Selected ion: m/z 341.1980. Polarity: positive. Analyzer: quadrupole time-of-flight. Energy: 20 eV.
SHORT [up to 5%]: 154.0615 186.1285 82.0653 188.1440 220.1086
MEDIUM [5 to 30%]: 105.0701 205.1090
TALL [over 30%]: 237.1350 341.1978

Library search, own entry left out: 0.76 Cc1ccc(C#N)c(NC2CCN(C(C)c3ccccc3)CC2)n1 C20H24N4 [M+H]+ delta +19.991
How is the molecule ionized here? [M+H]+
Candidate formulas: C12H24N10S (+0.3 ppm), C19H24N4O2 (+2.3 ppm), C15H30ClFN2O3 (-6.4 ppm); 37 CHNOPSFCl formulas within 10 ppm
Provide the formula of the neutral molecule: C19H24N4O2
Which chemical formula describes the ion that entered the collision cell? C19H25N4O2+
Functional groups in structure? ester, methoxy, tertiary amine, benzene ring, piperidine
Structure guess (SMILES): COC(=O)c1ccc(NC2CCN(C(C)c3ccccc3)CC2)nn1
What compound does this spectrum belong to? methyl 6-{[1-(1-phenylethyl)piperidin-4-yl]amino}pyridazine-3-carboxylate
